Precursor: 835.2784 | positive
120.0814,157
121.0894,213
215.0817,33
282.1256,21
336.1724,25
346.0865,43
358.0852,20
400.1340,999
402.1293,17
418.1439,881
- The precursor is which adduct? [2M+H]+
- Proposed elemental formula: C20H23N3O5S
- Compound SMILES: Cc1nc(C)c(C(=O)Nc2cccc(S(=O)(=O)N3CC4CC5CC4C3C5O)c2)o1
- Compound: N-[3-({2-hydroxy-4-azatricyclo[4.2.1.0,3,7]nonan-4-yl}sulfonyl)phenyl]-2,4-dimethyl-1,3-oxazole-5-carboxamide
- Instrument: Bruker timsTOF Pro 2
- Collision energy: stepped 20/40/60 eV
- Collision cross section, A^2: 282.6
